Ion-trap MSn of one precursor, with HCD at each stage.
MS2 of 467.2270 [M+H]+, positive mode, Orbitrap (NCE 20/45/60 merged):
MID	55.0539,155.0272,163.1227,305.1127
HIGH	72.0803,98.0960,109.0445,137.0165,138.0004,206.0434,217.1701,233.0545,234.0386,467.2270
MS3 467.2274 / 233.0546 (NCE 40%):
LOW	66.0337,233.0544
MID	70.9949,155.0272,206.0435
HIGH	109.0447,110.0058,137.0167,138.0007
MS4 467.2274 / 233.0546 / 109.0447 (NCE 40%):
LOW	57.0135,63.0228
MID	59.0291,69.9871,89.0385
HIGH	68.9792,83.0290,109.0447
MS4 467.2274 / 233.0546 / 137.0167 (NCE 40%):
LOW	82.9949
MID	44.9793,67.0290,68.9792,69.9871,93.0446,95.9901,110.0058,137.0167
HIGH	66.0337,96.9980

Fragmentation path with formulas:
C26H32FN4OS+, minus C14H22N2O gives C12H10FN2S+, minus C5H4N2S gives C7H6F+
C26H32FN4OS+, minus C14H22N2O gives C12H10FN2S+, minus C6H5F gives C6H5N2S+
formula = C26H31FN4OS
smiles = O=C(Cc1csc(Cc2ccc(F)cc2)n1)NCCCCN1CCN(c2ccccc2)CC1
